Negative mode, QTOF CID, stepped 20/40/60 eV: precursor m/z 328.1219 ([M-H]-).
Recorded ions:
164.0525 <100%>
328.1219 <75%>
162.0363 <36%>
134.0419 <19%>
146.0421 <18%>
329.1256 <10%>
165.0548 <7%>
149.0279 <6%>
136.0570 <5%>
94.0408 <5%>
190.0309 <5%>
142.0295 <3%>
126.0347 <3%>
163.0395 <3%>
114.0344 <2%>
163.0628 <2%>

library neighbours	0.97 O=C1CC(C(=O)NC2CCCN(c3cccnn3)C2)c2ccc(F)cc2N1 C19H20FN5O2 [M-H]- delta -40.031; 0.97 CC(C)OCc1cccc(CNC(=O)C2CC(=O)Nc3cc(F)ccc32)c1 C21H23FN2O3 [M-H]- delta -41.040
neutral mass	329.1288
formula	C16H16FN5O2
rdbe	11
groups	amide; lactam; benzene ring; pyrimidine; aryl fluoride
smiles	O=C1CC(C(=O)NCCNc2ncccn2)c2ccc(F)cc2N1
